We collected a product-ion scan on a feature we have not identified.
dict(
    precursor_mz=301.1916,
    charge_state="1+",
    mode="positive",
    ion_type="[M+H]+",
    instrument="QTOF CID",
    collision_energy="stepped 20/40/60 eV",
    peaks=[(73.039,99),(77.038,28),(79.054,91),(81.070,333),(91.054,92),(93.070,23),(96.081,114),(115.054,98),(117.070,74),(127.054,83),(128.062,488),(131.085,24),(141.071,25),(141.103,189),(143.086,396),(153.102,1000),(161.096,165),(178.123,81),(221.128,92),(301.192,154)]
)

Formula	C18H24N2O2
Smiles	C1(CNC(=O)NC2C=CCCC2)CCOC1c1ccccc1
